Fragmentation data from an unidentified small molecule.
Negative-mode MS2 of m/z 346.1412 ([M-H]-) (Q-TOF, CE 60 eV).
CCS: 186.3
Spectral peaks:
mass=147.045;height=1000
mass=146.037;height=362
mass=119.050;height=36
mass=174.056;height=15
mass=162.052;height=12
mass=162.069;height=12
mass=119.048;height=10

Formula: C17H21N3O5
Smiles: COc1cc2c(cc1OC)C(CC(=O)O)N(Cc1nonc1C)CC2
Name: 2-{6,7-dimethoxy-2-[(4-methyl-1,2,5-oxadiazol-3-yl)methyl]-1,2,3,4-tetrahydroisoquinolin-1-yl}acetic acid
